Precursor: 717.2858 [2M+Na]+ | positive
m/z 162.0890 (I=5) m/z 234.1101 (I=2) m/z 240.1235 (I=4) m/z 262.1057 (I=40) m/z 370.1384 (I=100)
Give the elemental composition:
C17H21N3O5
PRECURSOR_FORMULA:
C34H42N6NaO10+
SMILES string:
O=C(O)CCC1CCCN(C(=O)CCc2nc(-c3ccoc3)no2)C1
Which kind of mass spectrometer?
Bruker timsTOF Pro 2
Which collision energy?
60 eV
CCS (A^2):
243.6
